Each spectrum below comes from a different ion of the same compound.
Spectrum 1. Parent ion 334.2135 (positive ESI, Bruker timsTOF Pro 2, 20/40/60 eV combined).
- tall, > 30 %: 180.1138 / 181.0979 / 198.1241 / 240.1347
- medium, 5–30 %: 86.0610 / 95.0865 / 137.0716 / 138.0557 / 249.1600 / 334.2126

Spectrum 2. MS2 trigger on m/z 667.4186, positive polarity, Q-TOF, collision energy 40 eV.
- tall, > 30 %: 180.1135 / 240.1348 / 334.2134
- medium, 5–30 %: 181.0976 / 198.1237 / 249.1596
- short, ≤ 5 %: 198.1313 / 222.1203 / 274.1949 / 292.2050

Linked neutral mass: 333.2062 from 334.2135 as [M+H]+; 333.2057 from 667.4186 as [2M+H]+
{"formula": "C18H27N3O3", "fragments": "from the [2M+H]+ precursor, 334.2134 C18H28N3O3+; 249.1596 C14H21N2O2+; 240.1348 C11H18N3O3+; 181.0976 C9H13N2O2+; 180.1135 C9H14N3O+", "smiles": "CC(=O)N1CCN(C(=O)c2cc(C(C)C)on2)CC12CCCCC2"}
